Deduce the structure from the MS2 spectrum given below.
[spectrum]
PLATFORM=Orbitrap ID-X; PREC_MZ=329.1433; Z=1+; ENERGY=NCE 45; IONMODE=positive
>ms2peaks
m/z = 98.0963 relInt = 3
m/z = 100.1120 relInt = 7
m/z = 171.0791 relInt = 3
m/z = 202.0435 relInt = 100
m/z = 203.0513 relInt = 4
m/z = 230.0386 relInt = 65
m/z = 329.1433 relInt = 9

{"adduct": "[M+H]+", "neutral_mass": "328.1358", "fragments": "230.0386 C11H8N3OS+; 202.0435 C10H8N3S+; 100.1120 C6H14N+", "formula": "C17H20N4OS", "rdbe": "10", "smiles": "CC1CCN(C(=O)CSc2ccc(-c3cccnc3)nn2)CC1"}
